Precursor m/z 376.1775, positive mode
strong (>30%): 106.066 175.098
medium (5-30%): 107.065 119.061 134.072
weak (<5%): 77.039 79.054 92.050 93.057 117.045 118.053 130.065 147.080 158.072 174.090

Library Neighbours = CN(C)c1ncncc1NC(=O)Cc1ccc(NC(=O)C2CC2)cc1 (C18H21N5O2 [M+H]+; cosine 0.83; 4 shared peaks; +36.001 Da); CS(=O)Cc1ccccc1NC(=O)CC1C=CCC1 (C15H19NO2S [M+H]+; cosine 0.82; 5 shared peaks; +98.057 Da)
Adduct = [M+H]+
Formula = C21H21N5O2
Smiles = Cc1nc(-c2cccc(NC(=O)Cc3ccc(NC(=O)C4CC4)cc3)c2)n[nH]1
Instrument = Bruker timsTOF Pro 2
Collision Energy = 60 eV
Ccs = 189.9
